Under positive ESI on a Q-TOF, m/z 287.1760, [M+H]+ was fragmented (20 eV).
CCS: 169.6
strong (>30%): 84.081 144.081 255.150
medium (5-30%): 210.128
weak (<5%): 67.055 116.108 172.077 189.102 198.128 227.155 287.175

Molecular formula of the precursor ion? C17H23N2O2+. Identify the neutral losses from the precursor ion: CH4O (methanol) to 255.150. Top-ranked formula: C17H22N2O2. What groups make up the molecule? amide, methoxy, benzene ring, indole. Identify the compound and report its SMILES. COC1(CNC(=O)Cc2c[nH]c3cc(C)ccc23)CCC1.
